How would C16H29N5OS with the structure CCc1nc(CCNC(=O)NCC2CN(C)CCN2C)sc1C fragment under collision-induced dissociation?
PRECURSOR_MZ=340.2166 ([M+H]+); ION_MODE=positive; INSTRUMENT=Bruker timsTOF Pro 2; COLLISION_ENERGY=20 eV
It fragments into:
  170.1294 100 C8H16N3O+
  171.0955 41 C8H15N2S+
  340.2169 22 C16H30N5OS+
  144.1505 5 C7H18N3+
  197.0746 4 C9H13N2OS+
  173.0920 3
Collision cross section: 183.5
